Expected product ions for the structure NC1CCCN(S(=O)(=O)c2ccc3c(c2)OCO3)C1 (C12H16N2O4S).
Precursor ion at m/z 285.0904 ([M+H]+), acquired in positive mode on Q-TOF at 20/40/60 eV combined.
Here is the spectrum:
107.013|2% = C6H3O2+, 121.029|64% = C7H5O2+, 137.024|18%, 184.991|47% = C7H5O4S+, 214.017|20% = C8H8NO4S+, 268.065|100% = C12H14NO4S+, 285.091|17% = C12H17N2O4S+
